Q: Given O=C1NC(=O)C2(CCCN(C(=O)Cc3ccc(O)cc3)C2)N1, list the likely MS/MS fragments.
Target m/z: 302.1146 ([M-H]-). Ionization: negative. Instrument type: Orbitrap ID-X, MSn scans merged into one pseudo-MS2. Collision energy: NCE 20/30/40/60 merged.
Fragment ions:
mz,intensity,formula
41.9983,42,CNO-
99.0200,8,C3H3N2O2-
123.0451,10,C7H7O2-
133.0294,3,C8H5O2-
168.0775,100,C7H10N3O2-
302.1143,21,C15H16N3O4-
